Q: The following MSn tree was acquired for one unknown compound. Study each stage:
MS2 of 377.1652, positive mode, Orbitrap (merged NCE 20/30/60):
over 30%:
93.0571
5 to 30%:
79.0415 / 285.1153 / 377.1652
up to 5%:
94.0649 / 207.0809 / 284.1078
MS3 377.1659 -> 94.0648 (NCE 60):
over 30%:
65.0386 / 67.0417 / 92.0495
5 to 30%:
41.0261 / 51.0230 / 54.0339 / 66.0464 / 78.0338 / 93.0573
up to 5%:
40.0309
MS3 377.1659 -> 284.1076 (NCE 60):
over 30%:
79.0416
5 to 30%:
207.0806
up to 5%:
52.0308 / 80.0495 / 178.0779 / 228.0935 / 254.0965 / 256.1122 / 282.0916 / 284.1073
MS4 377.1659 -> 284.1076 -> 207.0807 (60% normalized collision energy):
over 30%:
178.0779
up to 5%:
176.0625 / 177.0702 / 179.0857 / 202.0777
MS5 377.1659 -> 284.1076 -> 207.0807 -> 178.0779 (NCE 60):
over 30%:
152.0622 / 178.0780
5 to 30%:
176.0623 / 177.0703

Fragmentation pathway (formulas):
C26H21N2O+ -(C20H13NO)-> C6H8N+
C26H21N2O+ -(C6H7N)-> C20H14NO+ -(C5H3N)-> C15H11O+ -(CHO)-> C14H10+
1. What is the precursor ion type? [M+H]+
2. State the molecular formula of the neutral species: C26H20N2O
3. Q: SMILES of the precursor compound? O=C1c2ccccc2C(Cc2ccncc2)(Cc2ccncc2)c2ccccc21
